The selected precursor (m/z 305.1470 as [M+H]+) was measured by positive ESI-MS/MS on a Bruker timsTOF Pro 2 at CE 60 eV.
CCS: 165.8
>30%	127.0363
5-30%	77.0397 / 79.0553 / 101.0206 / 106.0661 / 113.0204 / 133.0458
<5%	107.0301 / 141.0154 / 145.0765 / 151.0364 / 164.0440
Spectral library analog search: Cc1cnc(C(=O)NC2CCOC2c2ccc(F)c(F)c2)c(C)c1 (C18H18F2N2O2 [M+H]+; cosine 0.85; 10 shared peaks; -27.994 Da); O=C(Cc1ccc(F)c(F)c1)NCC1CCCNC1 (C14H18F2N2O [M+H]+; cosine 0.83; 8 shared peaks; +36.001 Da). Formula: C17H18F2N2O. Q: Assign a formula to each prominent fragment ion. 141.0154 C7H3F2O+; 127.0363 C7H5F2+; 113.0204 C6H3F2+. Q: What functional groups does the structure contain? secondary amine, benzene ring, pyridine, aryl fluoride. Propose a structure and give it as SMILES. Cc1ccc(CNC2CCOC2c2ccc(F)c(F)c2)nc1.
